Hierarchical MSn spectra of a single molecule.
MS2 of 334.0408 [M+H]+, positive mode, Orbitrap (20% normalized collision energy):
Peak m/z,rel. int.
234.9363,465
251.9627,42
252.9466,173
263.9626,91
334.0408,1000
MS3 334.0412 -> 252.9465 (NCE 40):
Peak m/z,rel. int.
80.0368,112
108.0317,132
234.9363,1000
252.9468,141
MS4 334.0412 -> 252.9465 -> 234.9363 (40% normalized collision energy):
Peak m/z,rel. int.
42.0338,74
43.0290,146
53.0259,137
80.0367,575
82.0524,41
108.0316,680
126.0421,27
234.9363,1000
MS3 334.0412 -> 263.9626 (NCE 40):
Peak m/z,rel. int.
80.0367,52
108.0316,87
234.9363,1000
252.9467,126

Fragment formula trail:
C11H17IN3O+ -(C5H10)-> C6H7IN3O+
{"formula": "C11H16IN3O", "smiles": "CC1CCCCN1C(=O)c1nn(C)cc1I"}
